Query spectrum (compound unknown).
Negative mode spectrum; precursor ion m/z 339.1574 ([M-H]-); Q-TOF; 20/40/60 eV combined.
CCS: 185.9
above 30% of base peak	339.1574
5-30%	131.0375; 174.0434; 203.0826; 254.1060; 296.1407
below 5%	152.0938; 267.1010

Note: [M-H]- assumed; M = 339.1574 + 1.0073 = 340.1647 Da.
44 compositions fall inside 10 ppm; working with C17H20N6O2 (-0.3 ppm; RDBE 11).
Product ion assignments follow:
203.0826 C11H11N2O2-, loss of C6H8N4
152.0938 C6H10N5-, loss of C11H9NO2
The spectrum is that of 6-ethoxy-2-[3-(1H-1,2,3,4-tetrazol-5-yl)piperidine-1-carbonyl]-1H-indole, C17H20N6O2, SMILES CCOc1ccc2cc(C(=O)N3CCCC(c4nnn[nH]4)C3)[nH]c2c1.
Stereoisomers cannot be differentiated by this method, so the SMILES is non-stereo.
